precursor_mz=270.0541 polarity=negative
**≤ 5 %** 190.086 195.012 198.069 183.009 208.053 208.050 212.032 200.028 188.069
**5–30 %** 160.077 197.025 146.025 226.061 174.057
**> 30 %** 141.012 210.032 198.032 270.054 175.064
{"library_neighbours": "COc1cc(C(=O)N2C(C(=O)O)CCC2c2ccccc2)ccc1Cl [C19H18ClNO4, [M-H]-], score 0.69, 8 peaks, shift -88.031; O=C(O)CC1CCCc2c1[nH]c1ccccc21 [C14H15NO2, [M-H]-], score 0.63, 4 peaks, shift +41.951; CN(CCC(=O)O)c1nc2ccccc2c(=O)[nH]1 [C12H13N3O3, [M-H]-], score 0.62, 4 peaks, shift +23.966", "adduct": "[M-H]-", "candidate_formulas": "C7H11F2N3O6 (-0.8 ppm), C12H14ClNO4 (+0.9 ppm), C7H15Cl2N5O2 (+4.0 ppm), C10H19ClFNS2 (-6.5 ppm), C11H11F2N3OS (+8.4 ppm); 31 CHNOPSFCl formulas within 10 ppm", "formula": "C12H14ClNO4", "groups": "carboxylic acid; amide; methoxy; benzene ring; aryl chloride", "name": "2-[1-(4-chloro-3-methoxyphenyl)-N-ethylformamido]acetic acid", "smiles": "CCN(CC(=O)O)C(=O)c1ccc(Cl)c(OC)c1", "instrument": "Bruker timsTOF Pro 2", "collision_energy": "20/40/60 eV combined", "ccs": "159.3"}
